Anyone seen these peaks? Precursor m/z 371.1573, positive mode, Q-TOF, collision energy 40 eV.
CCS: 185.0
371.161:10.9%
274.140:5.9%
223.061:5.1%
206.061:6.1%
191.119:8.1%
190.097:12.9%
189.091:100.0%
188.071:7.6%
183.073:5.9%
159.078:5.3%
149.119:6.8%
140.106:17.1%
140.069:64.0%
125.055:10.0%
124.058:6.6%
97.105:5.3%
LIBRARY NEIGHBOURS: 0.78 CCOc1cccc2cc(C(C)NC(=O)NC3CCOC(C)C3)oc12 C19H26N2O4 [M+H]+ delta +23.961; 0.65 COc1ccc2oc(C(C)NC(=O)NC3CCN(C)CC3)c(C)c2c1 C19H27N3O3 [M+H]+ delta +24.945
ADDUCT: [M+Na]+
CANDIDATE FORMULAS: C18H24N2O5 (-1.3 ppm), C9H26F2N8S2 (-2.6 ppm), C21H23F3O (-5.8 ppm), C22H24N2S (+5.9 ppm), C17H25N4O2P (-9.9 ppm); 53 CHNOPSFCl formulas within 10 ppm
FORMULA: C18H24N2O5
FRAGMENTS: 189.091 C12H13O2+; 188.071 C11H10NO2+; 183.073 C6H12N2NaO3+; 140.069 C5H11NNaO2+
RDBE: 8
SMILES: COc1ccc2oc(C(C)NC(=O)N3CC(O)CC3CO)c(C)c2c1
